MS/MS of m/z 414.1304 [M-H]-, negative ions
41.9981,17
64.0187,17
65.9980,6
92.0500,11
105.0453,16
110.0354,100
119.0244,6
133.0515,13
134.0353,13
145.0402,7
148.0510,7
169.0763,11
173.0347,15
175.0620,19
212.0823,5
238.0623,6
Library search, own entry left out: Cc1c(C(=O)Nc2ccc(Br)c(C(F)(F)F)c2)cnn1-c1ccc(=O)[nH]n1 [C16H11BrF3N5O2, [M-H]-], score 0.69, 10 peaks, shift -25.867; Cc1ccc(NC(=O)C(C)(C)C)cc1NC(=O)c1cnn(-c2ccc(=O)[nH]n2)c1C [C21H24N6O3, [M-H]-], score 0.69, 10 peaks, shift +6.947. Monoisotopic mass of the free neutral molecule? 415.1393. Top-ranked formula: C21H17N7O3. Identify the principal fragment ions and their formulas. 175.0620 C8H7N4O-, 169.0763 C11H9N2-, 145.0402 C8H5N2O-, 133.0515 C6H5N4-, 105.0453 C6H5N2-, 92.0500 C6H6N-, 64.0187 C4H2N-, 41.9981 CNO-. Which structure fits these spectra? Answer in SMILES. c1(=O)ccc(-n2ncc(C(=O)Nc3cccc(C(=O)Nc4ccncc4)c3)c2C)n[nH]1. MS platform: Orbitrap ID-X. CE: NCE 60.
